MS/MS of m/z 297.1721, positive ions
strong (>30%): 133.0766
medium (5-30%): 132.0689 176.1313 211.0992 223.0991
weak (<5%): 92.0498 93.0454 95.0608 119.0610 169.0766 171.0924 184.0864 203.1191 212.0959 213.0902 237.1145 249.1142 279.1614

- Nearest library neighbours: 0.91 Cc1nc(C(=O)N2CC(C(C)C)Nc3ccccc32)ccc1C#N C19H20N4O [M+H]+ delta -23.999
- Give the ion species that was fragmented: [M+H]+
- Give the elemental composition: C17H20N4O
- Assign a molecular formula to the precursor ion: C17H21N4O+
- What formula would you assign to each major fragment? 223.0991 C13H11N4+, 211.0992 C12H11N4+, 176.1313 C11H16N2+, 133.0766 C8H9N2+, 132.0689 C8H8N2+
- Substance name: 1-(2-methylpyrimidine-4-carbonyl)-3-(propan-2-yl)-1,2,3,4-tetrahydroquinoxaline
- Annotation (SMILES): Cc1nccc(C(=O)N2CC(C(C)C)Nc3ccccc32)n1
- MS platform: Bruker timsTOF Pro 2
- Collision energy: 40 eV
- Collision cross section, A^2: 172.0
